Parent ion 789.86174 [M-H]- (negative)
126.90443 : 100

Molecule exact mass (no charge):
790.8698
Molecular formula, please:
C18H24I3N3O8
Peak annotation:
126.90443 I-
Which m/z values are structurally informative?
126.90443 = iodide
Class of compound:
Benzenoids > Benzene and substituted derivatives > Benzoic acids and derivatives
What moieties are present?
amide, alcohol, methoxy, benzene ring
Write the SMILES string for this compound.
COCC(=O)Nc1c(I)c(C(=O)NCC(O)CO)c(I)c(C(=O)N(C)CC(O)CO)c1I
Putative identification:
iopromide
Which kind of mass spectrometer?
Orbitrap ID-X
Energy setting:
NCE 60%
